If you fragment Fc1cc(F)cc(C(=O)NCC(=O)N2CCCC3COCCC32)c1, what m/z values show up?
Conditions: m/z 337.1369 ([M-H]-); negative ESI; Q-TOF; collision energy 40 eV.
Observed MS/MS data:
s [over 30%]	113.0213 [C6H3F2-] / 152.0313 [C8H4F2N-] / 196.0214 [C9H4F2NO2-]
m [5 to 30%]	93.0146 [C6H2F-] / 132.0262
w [up to 5%]	73.0092 / 93.0184 / 112.0189 / 138.0921 [C8H12NO-] / 223.1094 [C11H15N2O3-] / 337.1380 [C17H19F2N2O3-]
CCS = 175.6
